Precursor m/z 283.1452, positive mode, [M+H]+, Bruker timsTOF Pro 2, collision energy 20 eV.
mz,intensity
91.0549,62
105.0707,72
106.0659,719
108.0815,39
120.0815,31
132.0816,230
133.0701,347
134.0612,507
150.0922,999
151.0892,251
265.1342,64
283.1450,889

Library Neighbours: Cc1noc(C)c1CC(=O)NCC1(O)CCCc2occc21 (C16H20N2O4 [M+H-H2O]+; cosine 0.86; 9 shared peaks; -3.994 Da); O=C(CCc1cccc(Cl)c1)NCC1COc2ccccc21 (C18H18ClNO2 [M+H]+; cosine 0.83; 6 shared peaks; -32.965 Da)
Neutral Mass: 282.1368
Candidate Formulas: C9H20ClFN6O (+2.9 ppm), C17H18N2O2 (+3.9 ppm), C9H23ClN6S (-5.0 ppm), C14H19F5 (-9.8 ppm); 23 CHNOPSFCl formulas within 10 ppm
Formula: C17H18N2O2
Fragments: 265.1342 C17H17N2O+; 151.0892 C8H11N2O+; 150.0922 C9H12NO+; 134.0612 C8H8NO+; 132.0816 C9H10N+; 106.0659 C7H8N+; 105.0707 C8H9+; 91.0549 C7H7+
Groups: amide, benzene ring
Smiles: O=C(NC1(c2ccccc2)COC1)c1[nH]ccc1C1CC1
